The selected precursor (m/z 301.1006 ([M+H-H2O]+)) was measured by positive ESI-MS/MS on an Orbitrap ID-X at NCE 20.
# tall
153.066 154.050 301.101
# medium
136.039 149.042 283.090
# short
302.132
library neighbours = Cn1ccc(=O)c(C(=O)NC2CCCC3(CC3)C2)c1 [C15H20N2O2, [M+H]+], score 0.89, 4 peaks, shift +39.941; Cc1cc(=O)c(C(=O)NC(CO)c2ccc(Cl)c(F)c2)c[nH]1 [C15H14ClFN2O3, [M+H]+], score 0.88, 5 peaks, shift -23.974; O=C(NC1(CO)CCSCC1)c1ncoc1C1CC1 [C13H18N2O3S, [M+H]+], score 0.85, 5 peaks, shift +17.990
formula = C16H18N2O3S
smiles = Cn1cccc(C(=O)NCC2(O)CCCc3sccc32)c1=O
